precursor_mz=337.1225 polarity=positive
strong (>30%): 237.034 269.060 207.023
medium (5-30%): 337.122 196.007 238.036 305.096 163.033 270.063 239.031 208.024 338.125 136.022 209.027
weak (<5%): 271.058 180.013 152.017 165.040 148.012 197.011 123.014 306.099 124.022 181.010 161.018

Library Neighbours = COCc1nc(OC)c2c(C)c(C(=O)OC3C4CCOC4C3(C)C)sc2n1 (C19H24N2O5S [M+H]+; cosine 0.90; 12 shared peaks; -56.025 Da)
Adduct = [M+H]+
Candidate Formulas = C8H20Cl2F2N8 (-1.1 ppm), C16H20N2O4S (+2.5 ppm), C15H19F3O5 (-9.6 ppm); 79 CHNOPSFCl formulas within 10 ppm
Formula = C16H20N2O4S
Fragments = 305.096 C15H17N2O3S+, 271.058 C14H11N2O2S+, 269.060 C11H13N2O4S+, 237.034 C10H9N2O3S+, 207.023 C9H7N2O2S+, 163.033 C8H7N2S+
Smiles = Cc1c(C(=O)OC2CCCC2)sc2nc(COC)nc(OC)c12
Instrument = Bruker timsTOF Pro 2
Collision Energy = stepped 20/40/60 eV
Ccs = 181.4
